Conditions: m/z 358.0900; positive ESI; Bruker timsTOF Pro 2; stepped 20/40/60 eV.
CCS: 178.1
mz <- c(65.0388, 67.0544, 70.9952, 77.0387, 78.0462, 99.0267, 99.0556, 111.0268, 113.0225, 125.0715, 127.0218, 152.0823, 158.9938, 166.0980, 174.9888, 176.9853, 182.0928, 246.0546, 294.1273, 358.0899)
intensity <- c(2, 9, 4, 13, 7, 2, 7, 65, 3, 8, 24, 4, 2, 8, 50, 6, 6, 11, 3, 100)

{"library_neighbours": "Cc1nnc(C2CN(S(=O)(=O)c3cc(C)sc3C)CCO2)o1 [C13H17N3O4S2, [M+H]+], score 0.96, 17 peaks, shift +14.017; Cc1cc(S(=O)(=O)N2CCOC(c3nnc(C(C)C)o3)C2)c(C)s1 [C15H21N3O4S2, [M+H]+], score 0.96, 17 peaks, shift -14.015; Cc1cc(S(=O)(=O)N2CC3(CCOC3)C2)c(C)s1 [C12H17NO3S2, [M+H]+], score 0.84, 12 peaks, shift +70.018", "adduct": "[M+H]+", "formula": "C14H19N3O4S2", "smiles": "Cc1sc(C)cc1S(=O)(=O)N1CCOC(c2nnc(CC)o2)C1"}
